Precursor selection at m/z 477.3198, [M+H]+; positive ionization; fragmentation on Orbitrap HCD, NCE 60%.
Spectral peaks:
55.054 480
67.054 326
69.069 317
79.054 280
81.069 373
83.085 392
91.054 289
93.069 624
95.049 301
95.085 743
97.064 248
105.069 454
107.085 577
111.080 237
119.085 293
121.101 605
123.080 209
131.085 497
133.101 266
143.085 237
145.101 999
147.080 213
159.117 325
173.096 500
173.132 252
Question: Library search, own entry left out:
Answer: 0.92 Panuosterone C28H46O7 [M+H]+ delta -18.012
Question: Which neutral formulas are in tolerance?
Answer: C28H44O6 (-2.7 ppm), C24H40F4N4O (-2.7 ppm), C20H44F3N4O3P (+4.6 ppm); 33 CHNOPSFCl formulas within 5 ppm
Question: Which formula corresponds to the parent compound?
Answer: C28H44O6
Question: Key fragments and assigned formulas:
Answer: 145.101 C11H13+; 95.085 C7H11+; 93.069 C7H9+
Question: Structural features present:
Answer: ketone, alcohol, steroid-type tetracycle
Question: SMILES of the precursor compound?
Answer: C=C(CC(O)C(C)(O)C1CCC2(O)C3=CC(=O)C4CC(O)C(O)CC4(C)C3CCC12C)C(C)C
Question: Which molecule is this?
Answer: Ergosta-7,24(28)-dien-6-one, 2,3,14,20,22-pentahydroxy-, (2beta,3beta,5beta,22R)-
